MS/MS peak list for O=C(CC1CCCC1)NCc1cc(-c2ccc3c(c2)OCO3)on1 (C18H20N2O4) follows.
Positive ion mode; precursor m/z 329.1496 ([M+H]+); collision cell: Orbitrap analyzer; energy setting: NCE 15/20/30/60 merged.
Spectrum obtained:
55.0542 30 C4H7+
83.0853 27 C6H11+
111.0800 7 C7H11O+
116.0496 4 C8H6N+
134.0605 5
144.0447 8 C9H6NO+
149.0236 4
174.0554 4 C10H8NO2+
175.0874 4 C10H11N2O+
177.1018 2 C10H13N2O+
219.0764 100 C11H11N2O3+
311.1392 6 C18H19N2O3+
329.1498 8 C18H21N2O4+
